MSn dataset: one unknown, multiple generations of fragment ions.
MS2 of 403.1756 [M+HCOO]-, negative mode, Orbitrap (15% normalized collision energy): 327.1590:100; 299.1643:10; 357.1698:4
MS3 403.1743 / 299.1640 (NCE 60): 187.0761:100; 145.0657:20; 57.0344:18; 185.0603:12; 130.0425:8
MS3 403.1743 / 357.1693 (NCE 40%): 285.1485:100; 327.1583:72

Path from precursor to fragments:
C22H27O7-, minus C3H4O4 gives C19H23O3-
C22H27O7-, minus CH2O2 gives C21H25O5-
Formula: C21H26O5
Name: prednisone
Smiles: CC12C=CC(=O)C=C1CCC1C2C(=O)CC2(C)C1CCC2(O)C(=O)CO
